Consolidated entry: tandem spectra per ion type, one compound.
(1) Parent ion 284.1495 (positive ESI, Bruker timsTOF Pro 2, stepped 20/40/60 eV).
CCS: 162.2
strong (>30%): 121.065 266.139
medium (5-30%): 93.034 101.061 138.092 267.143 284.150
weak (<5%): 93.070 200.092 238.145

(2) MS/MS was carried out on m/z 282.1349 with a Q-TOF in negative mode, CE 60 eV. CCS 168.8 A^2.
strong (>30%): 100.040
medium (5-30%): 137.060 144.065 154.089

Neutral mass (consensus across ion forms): 283.1422 from 284.1495 as [M+H]+, 283.1422 from 282.1349 as [M-H]-
1. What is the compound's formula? C14H21NO5
2. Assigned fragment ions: from the [M+H]+ precursor, 266.139 C14H20NO4+, 138.092 C8H12NO+, 121.065 C8H9O+, 101.061 C5H9O2+, 93.034 C6H5O+
3. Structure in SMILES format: C1(NC(=O)C2OCCOC2C)C2CCC(C2)C1C(=O)O
